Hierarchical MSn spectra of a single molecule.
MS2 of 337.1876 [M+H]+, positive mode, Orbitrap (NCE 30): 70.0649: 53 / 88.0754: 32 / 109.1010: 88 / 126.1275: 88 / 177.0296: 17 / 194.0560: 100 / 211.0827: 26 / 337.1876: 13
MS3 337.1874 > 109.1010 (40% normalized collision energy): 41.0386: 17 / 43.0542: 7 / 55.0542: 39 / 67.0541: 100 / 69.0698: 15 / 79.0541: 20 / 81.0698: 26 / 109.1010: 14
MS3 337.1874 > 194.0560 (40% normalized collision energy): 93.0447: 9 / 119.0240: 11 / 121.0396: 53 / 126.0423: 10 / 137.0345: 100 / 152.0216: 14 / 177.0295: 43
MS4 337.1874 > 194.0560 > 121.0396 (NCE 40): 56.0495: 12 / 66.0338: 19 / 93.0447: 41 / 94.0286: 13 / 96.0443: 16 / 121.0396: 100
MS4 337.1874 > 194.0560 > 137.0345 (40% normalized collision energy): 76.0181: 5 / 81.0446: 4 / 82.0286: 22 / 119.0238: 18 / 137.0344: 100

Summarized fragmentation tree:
C16H25N4O4+ -(C8H12N4O4)-> C8H13+
C16H25N4O4+ -(C8H17NO)-> C8H8N3O3+ -(C2H3NO2)-> C6H5N2O+
C16H25N4O4+ -(C8H17NO)-> C8H8N3O3+ -(C2H3NO)-> C6H5N2O2+
1. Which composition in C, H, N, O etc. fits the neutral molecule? C16H24N4O4
2. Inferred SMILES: O(C)c1ncc(NC(=O)NC2CC(C)(C)OC2(C)C)cc1C(N)=O
